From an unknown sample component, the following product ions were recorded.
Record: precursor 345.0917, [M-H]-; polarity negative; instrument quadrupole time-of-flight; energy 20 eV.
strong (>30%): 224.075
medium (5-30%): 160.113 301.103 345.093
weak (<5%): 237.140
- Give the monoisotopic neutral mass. 346.0987
- Fragment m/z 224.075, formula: C11H14NO2S-
- So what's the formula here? C17H18N2O4S
- What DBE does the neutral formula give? 10
- 2D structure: CC(C)C1CN(S(=O)(=O)c2cc(C(=O)O)ccn2)c2ccccc21
